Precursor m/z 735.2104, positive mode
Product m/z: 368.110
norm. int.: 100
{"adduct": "[2M+H]+", "formula": "C16H21N3O3S2", "instrument": "Bruker timsTOF Pro 2", "collision_energy": "40 eV", "ccs": "267.8"}
